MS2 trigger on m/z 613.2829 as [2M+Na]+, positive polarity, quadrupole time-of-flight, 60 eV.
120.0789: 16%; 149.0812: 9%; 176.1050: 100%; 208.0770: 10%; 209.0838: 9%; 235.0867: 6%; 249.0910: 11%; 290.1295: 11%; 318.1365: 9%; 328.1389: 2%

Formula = C13H21N5OS
Smiles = C=CCn1nnnc1SC(C)C(=O)N1CCCCCC1
